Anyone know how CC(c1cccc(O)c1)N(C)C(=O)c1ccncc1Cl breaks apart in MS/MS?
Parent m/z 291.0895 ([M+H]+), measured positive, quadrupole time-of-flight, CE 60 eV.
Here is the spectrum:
Mass       rel_int    annotation
114.0112   1.00       C5H5ClN+
78.0346    0.55       C5H4N+
77.0395    0.17       C6H5+
79.0419    0.15       C5H5N+
103.0552   0.11       C8H7+
130.0061   0.10
91.0552    0.10       C7H7+
113.0034   0.10
87.0011    0.07
121.0658   0.05       C8H9O+
111.9951   0.04       C5H3ClN+
143.0379   0.03       C6H8ClN2+
94.0291    0.02
Ion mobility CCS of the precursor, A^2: 166.8
